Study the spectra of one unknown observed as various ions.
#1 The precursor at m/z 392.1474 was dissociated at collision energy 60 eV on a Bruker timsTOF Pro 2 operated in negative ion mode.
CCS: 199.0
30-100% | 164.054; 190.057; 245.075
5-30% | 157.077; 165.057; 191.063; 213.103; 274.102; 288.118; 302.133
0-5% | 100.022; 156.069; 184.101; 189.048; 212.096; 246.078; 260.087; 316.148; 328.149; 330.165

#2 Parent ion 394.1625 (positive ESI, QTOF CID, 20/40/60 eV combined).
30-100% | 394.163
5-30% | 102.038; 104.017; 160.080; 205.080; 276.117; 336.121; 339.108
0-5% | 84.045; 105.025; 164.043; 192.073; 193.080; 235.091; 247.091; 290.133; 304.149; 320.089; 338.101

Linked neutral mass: 393.1547 from 392.1474 as [M-H]-, 393.1552 from 394.1625 as [M+H]+
Question: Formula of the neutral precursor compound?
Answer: C19H27N3O2S2
Question: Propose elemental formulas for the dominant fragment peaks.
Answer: from the [M-H]- precursor, 302.133 C16H20N3OS-; 288.118 C15H18N3OS-; 245.075 C13H13N2OS-; 190.057 C10H10N2S-; 164.054 C9H10NS-
Question: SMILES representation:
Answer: CC1(C)CS(=O)CCN1CCC(=O)Nc1sc2c(c1C#N)CCCCC2
